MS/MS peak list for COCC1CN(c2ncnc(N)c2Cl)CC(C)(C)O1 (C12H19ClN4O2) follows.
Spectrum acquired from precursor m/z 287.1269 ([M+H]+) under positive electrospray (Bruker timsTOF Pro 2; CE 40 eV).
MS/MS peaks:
big peaks (> 30 %): m/z 157.028 [C5H6ClN4+] / 183.044 / 199.075 [C8H12ClN4+] / 287.128 [C12H20ClN4O2+]
mid-size peaks (5–30 %): m/z 118.017 / 119.061 / 130.017 [C4H5ClN3+] / 144.033 / 145.028 [C4H6ClN4+] / 147.067 [C7H7N4+] / 149.082 [C7H9N4+] / 155.038 / 158.048 / 163.098 [C8H11N4+] / 171.044 / 185.059
small peaks (≤ 5 %): m/z 144.020 / 156.033 [C6H7ClN3+] / 207.124 [C10H15N4O+] / 215.069 [C8H12ClN4O+]
